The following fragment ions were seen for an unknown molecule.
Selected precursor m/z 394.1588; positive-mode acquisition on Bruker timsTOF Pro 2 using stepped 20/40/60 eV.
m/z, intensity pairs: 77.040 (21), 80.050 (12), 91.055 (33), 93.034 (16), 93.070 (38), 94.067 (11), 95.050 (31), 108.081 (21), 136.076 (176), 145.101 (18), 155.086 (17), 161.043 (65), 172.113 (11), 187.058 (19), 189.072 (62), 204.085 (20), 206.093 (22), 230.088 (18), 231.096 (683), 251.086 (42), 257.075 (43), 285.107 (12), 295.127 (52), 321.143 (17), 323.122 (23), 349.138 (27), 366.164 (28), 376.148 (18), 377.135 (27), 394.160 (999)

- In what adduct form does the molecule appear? [M+H]+
- Predicted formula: C22H23N3O2S
- What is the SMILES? c12cc(-c3nc(NC(=O)C45CC6CC(C(=O)N4)C5C6)sc3C)ccc1CCC2
